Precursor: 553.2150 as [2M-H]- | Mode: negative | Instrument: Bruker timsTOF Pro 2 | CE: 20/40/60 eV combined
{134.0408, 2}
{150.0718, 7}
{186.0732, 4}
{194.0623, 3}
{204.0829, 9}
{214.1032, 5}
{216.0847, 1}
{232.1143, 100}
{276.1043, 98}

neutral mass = 277.1114
formula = C15H16FNO3
smiles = O=C(O)C1Cc2cc(F)ccc2N(C(=O)C2CCC2)C1
name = 1-cyclobutanecarbonyl-6-fluoro-1,2,3,4-tetrahydroquinoline-3-carboxylic acid
